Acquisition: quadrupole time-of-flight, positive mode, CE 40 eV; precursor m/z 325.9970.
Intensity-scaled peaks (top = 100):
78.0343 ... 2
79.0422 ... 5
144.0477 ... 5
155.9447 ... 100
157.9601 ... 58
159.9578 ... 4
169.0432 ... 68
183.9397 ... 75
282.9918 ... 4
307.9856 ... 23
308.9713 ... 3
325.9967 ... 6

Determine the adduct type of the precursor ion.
[M+H]+
Which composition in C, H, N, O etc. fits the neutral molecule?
C12H12BrN3OS
Proposed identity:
5-bromo-N-(4-ethyl-5-methyl-1,3-thiazol-2-yl)pyridine-3-carboxamide
Canonical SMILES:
CCc1nc(NC(=O)c2cncc(Br)c2)sc1C
